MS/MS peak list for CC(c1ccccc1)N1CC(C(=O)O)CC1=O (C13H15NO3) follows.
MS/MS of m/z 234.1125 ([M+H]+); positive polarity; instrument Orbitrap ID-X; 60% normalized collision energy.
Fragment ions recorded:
DOMINANT (30-100%)	105.0695 [C8H9+]
INTERMEDIATE (5-30%)	79.0539 [C6H7+] 84.0441 [C4H6NO+] 95.0488 [C6H7O+] 103.0539 [C8H7+]
MINOR (0-5%)	130.0496 [C5H8NO3+]
